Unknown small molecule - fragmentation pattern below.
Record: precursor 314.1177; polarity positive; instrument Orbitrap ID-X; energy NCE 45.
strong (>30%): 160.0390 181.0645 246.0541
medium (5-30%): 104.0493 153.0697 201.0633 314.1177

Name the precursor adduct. [M+H]+
Determine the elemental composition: C21H15NO2
Proposed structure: Cc1ccc2nc(-c3ccc(-c4ccccc4)cc3)oc(=O)c2c1
What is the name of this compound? 2-(biphenyl-4-yl)-6-methyl-4H-3,1-benzoxazin-4-one
